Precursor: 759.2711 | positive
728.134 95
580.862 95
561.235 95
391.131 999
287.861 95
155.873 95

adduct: [2M+Na]+
neutral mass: 368.1406
formula: C17H24N2O5S
instrument: Bruker timsTOF Pro 2
collision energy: 60 eV
ccs: 262.3
